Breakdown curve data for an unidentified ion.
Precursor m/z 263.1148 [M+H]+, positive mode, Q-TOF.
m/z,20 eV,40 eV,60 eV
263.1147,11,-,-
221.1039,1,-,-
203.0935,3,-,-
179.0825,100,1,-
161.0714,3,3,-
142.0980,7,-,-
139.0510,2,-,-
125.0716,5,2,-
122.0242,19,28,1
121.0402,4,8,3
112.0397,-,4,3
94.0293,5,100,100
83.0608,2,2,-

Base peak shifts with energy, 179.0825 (C9H11N2O2+) first, then 94.0293 (C5H4NO+) at the top of the ramp.
fragments	179.0825 C9H11N2O2+; 122.0242 C6H4NO2+; 94.0293 C5H4NO+
formula	C12H14N4O3
smiles	CCC(NC(=O)c1ncccc1O)c1noc(C)n1
